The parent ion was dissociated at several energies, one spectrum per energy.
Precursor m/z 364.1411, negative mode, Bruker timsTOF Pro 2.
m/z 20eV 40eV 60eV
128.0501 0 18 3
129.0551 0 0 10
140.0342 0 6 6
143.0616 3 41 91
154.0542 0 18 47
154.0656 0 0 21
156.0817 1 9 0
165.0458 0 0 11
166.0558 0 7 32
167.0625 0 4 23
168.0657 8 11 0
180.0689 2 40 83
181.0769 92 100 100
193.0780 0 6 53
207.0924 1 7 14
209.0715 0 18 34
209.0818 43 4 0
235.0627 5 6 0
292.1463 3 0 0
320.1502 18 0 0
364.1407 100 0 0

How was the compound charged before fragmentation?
[M-H]-
Main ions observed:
320.1502 C18H18N5O-, 209.0818 C12H9N4-, 128.0501 C9H6N-
Empirical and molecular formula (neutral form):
C19H19N5O3
Identified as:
2-{N-cyclopropyl-1-[5-methyl-1-(quinolin-5-yl)-1H-1,2,3-triazol-4-yl]formamido}propanoic acid
What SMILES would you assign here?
Cc1c(C(=O)N(C2CC2)C(C)C(=O)O)nnn1-c1cccc2ncccc12
